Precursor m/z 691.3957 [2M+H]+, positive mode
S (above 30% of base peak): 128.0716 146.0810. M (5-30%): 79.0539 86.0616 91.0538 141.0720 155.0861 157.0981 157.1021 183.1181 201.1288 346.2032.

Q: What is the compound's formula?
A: C20H27NO4
Q: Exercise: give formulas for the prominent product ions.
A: 346.2032 C20H28NO4+; 201.1288 C14H17O+; 155.0861 C12H11+; 146.0810 C6H12NO3+; 128.0716 C6H10NO2+; 91.0538 C7H7+; 86.0616 C4H8NO+; 79.0539 C6H7+
Q: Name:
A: 2-{4-[2-(4-phenylcyclohexyl)acetyl]morpholin-2-yl}acetic acid
Q: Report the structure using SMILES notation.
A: O=C(O)CC1CN(C(=O)CC2CCC(c3ccccc3)CC2)CCO1
Q: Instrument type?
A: Bruker timsTOF Pro 2
Q: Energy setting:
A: 60 eV
Q: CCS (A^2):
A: 278.8
